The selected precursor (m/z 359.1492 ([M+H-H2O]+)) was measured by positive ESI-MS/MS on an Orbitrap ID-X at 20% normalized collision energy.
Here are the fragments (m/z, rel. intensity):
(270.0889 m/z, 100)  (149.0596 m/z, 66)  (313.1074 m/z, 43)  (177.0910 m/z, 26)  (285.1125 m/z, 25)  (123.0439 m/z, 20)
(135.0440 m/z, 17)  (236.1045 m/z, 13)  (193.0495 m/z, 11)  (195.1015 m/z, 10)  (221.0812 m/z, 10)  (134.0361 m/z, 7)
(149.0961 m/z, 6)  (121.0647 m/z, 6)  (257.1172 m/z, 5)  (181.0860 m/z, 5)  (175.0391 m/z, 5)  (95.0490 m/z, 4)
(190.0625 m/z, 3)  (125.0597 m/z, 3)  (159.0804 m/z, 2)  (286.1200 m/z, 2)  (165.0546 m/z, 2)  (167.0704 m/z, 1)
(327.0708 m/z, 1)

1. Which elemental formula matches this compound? C20H24O7
2. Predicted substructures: ester, alcohol, methoxy, benzene ring
3. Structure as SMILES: CCOC(=O)C(Oc1ccccc1OC)C(O)c1ccc(OC)c(OC)c1
